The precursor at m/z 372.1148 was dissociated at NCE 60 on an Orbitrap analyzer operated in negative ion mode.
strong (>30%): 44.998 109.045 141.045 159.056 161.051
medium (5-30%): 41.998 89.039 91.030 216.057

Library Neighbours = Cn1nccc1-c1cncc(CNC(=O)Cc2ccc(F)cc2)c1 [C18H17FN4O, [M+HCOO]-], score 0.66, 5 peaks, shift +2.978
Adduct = [M+HCOO]-
Formula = C18H15F2N3O
Fragments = 161.051 C9H6FN2-; 141.045 C9H5N2-; 109.045 C7H6F-; 89.039 C7H5-; 41.998 CNO-
Smiles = Fc1ccc(C)c(C(=O)NCc2ccc(-n3ccnc3)c(F)c2)c1
